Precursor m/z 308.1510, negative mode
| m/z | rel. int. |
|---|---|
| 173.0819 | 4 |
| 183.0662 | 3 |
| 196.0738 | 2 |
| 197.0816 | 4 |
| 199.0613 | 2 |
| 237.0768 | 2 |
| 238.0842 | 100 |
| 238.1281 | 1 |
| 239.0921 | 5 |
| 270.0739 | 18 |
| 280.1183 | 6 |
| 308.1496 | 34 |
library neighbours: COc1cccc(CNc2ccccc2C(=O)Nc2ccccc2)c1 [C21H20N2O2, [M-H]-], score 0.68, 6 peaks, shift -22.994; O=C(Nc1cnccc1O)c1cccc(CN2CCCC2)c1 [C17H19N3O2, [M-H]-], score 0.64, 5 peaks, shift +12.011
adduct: [M-H]-
formula: C17H19N5O
fragments: 280.1183 C15H14N5O-; 239.0921 C13H11N4O-; 238.0842 C13H10N4O-
name: 2-(3-METHYLPHENYL)-5-[(PYRROLIDIN-1-YL)METHYL]-4H,7H-[1,2,4]TRIAZOLO[1,5-A]PYRIMIDIN-7-ONE
smiles: Cc1cccc(-c2nc3nc(CN4CCCC4)cc(=O)n3[nH]2)c1
instrument: Orbitrap ID-X
collision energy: 45% (normalized)
